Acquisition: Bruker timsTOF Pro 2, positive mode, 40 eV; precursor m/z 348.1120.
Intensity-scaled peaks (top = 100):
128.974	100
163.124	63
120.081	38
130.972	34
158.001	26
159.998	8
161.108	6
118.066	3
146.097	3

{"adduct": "[M+H]+", "formula": "C17H18ClN3O3", "rdbe": "10", "groups": "amide; aniline nitrogen; benzene ring; piperazine; furan; aryl chloride", "smiles": "O=C(NCC(=O)N1CCN(c2ccccc2)CC1)c1ccc(Cl)o1"}
